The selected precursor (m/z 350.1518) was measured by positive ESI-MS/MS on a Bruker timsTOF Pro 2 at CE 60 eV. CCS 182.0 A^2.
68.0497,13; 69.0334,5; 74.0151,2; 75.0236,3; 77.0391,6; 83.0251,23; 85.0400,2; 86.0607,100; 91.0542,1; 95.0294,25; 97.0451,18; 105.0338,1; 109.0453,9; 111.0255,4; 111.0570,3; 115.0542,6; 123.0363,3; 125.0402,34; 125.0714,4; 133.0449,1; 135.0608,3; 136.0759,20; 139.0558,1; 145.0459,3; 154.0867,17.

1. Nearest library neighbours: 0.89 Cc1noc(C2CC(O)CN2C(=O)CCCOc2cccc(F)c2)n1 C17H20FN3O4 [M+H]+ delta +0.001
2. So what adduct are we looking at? [M+H]+
3. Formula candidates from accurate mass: C12H24ClN7OS (-1.8 ppm), C17H20FN3O4 (+2.1 ppm), C14H25Cl2N5O (+2.6 ppm), C15H28NO4PS (-9.0 ppm); 63 CHNOPSFCl formulas within 10 ppm
4. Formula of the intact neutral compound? C17H20FN3O4
5. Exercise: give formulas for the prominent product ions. 154.0867 C8H12NO2+, 136.0759 C8H10NO+, 125.0402 C7H6FO+, 109.0453 C7H6F+, 97.0451 C6H6F+, 95.0294 C6H4F+, 86.0607 C4H8NO+, 68.0497 C4H6N+
6. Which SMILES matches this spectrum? Cc1noc(C2CC(O)CN2C(=O)CCCOc2ccc(F)cc2)n1
7. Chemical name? 4-(4-fluorophenoxy)-1-[(2R,4R)-4-hydroxy-2-(3-methyl-1,2,4-oxadiazol-5-yl)pyrrolidin-1-yl]butan-1-one
